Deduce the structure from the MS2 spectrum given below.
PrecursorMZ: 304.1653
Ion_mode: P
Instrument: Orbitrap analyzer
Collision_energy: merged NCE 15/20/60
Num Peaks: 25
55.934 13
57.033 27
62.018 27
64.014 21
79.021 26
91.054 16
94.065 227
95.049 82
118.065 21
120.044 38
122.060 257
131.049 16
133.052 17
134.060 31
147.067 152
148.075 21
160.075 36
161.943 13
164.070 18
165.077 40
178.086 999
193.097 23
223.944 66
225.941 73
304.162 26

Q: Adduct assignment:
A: [M+H]+
Q: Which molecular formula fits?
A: C16H21N3O3
Q: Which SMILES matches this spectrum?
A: CC(C)Cc1noc(CN2CC(CO)Oc3ccccc32)n1
